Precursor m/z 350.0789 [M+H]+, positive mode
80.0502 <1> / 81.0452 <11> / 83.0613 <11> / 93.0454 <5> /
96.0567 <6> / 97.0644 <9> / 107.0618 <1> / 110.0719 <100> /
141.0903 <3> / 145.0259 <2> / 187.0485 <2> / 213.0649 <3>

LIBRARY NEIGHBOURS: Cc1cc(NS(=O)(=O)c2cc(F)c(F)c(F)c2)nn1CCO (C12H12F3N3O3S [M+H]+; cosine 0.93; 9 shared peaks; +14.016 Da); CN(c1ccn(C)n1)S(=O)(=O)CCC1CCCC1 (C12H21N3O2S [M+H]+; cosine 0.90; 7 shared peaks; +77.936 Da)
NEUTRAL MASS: 349.0708
CANDIDATE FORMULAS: C13H14F3N3O3S (+2.4 ppm), C11H11F4N7S (-4.7 ppm), C9H21Cl2N5O3S (-7.4 ppm); 107 CHNOPSFCl formulas within 10 ppm
FORMULA: C13H14F3N3O3S
GROUPS: alcohol; sulfonamide; benzene ring; pyrazole; trifluoromethyl
SMILES: Cc1cc(NS(=O)(=O)c2ccc(C(F)(F)F)cc2)nn1CCO
INSTRUMENT: Bruker timsTOF Pro 2
COLLISION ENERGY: 60 eV
CCS: 174.7
